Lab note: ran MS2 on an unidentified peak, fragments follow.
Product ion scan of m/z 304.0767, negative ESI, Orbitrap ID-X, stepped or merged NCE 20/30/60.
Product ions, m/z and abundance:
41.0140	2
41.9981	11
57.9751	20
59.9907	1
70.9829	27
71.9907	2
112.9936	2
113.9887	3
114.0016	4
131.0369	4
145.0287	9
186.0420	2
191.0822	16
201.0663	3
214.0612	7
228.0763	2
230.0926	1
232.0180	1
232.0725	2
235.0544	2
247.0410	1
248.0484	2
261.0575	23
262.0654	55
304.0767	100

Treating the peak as [M-H]- leaves a neutral of 304.0767 + 1.0073 = 305.0840 Da.
The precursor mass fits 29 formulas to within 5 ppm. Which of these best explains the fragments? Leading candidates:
C7H21ClN5O2PS -0.8 ppm, 93%
C9H18F3N3OS2 -1.2 ppm, 93%
C14H15N3O3S +1.8 ppm, 100%
C9H16ClN7OS +4.7 ppm, 98%
Since C14H15N3O3S explains more fragment intensity than any rival, it was chosen (+1.8 ppm, RDBE 9).
Fragments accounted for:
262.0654 C12H12N3O2S-, loss of C2H2O
214.0612 C11H8N3O2-, loss of C3H6OS
201.0663 C11H9N2O2-, loss of C3H5NOS
41.9981 CNO-, loss of C13H14N2O2S; cyanate
Possible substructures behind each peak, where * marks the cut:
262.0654 *CSc1nc(=O)c(Cc2ccc(OC)cc2)n[nH]1
214.0612 *c1nc(=O)c(Cc2ccc(OC)cc2)n[nH]1
The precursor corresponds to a C14H15N3O3S species with structure C(Sc1nc(=O)c(Cc2ccc(OC)cc2)n[nH]1)C(C)=O.
Exact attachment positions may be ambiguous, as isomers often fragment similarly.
